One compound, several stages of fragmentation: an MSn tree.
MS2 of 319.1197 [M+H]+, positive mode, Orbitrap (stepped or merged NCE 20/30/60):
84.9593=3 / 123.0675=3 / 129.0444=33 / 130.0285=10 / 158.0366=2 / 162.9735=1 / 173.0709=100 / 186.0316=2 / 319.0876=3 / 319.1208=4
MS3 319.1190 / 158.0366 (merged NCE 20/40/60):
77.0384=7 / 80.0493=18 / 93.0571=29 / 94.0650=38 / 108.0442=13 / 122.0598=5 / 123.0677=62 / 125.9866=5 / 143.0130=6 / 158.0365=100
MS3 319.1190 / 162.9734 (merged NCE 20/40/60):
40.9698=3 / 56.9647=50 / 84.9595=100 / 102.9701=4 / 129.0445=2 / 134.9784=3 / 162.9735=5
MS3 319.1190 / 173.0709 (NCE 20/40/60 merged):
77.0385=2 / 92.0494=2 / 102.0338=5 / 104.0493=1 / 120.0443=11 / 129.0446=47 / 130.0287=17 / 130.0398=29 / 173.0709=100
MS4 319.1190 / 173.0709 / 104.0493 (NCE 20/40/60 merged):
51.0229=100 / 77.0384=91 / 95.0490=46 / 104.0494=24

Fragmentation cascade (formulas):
C18H15N4O2+, minus C8H6N2O gives C10H9N2O+
1. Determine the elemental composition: C18H14N4O2
2. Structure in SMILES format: O=c1c2ccccc2ncn1CCn1cnc2ccccc2c1=O
